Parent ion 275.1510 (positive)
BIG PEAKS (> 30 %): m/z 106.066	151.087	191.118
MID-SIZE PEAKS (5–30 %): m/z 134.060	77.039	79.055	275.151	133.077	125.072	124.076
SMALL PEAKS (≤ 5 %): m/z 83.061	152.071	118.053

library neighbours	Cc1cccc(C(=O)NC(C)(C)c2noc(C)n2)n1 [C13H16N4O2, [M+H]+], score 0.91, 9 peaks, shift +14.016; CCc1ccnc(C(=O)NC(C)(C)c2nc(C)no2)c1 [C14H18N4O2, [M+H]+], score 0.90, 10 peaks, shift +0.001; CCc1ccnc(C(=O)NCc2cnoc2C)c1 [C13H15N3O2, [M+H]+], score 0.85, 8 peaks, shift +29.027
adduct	[M+H]+
candidate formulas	C14H18N4O2 (+2.7 ppm), C13H23ClN2O2 (-3.9 ppm), C8H20F2N4O4 (-5.6 ppm), C9H18F4N4O (+7.5 ppm), C11H22N4O2S (-9.6 ppm); 13 CHNOPSFCl formulas within 10 ppm
formula	C14H18N4O2
name	4-ethyl-N-[2-(5-methyl-1,2,4-oxadiazol-3-yl)propan-2-yl]pyridine-2-carboxamide
smiles	CCc1ccnc(C(=O)NC(C)(C)c2noc(C)n2)c1
instrument	Bruker timsTOF Pro 2
collision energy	stepped 20/40/60 eV
ccs	168.9
